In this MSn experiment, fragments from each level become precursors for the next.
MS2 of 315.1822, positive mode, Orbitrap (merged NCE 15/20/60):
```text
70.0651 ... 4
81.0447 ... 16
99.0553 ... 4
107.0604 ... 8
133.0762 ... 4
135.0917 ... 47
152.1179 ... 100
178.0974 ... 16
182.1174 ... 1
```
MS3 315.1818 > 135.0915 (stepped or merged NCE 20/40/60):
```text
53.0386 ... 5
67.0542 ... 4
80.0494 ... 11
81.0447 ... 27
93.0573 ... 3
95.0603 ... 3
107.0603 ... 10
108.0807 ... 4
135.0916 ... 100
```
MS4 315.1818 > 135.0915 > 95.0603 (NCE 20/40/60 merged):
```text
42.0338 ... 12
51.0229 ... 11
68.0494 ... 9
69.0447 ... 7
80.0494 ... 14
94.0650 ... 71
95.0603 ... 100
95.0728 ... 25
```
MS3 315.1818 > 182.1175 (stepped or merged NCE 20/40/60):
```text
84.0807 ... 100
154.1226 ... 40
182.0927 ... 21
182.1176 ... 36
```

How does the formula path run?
C17H23N4O2+ -(C9H12N2O2)-> C8H11N2+ -(C3H4)-> C5H7N2+
{"adduct": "[M+H]+", "formula": "C17H22N4O2", "smiles": "N1(C(=O)Nc2cccc(COC)c2)CCCCC1c1ccn[nH]1"}
